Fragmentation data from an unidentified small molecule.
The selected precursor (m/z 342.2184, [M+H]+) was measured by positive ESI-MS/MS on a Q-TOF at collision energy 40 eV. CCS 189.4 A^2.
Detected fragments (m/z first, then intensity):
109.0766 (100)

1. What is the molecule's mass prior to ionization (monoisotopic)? 341.2103
2. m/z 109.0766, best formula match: C6H9N2+
3. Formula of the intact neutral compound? C20H27N3O2
4. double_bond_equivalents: 9
5. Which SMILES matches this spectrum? Cc1cc(CN2CCC(C(CC(=O)O)c3ccccc3)CC2)nn1C
6. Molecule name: 3-{1-[(1,5-dimethyl-1H-pyrazol-3-yl)methyl]piperidin-4-yl}-3-phenylpropanoic acid
